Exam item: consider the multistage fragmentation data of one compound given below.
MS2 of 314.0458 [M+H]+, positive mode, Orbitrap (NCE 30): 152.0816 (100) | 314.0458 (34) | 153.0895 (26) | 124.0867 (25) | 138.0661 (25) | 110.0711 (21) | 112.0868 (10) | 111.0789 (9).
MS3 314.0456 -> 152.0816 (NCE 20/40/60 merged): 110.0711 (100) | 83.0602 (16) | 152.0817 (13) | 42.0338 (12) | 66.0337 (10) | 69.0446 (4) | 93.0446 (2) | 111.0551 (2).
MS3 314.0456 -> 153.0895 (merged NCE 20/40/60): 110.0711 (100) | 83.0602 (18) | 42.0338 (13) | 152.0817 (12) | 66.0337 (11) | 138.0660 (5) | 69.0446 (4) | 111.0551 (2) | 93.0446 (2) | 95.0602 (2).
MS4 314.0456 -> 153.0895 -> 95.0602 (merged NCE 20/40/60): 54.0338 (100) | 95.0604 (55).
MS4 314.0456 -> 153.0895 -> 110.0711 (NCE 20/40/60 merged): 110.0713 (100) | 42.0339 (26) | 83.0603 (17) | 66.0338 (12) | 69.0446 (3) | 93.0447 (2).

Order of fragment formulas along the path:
C13H14Cl2N3O2+ -(C6H4Cl2O)-> C7H10N3O+
C13H14Cl2N3O2+ -(C6H3Cl2O)-> C7H11N3O+ -(C2H4NO)-> C5H7N2+
C13H14Cl2N3O2+ -(C6H3Cl2O)-> C7H11N3O+ -(C2H3O)-> C5H8N3+
What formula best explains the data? C13H13Cl2N3O2
Translate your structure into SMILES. Cc1cc(NC(=O)COc2ccc(Cl)cc2Cl)n(C)n1
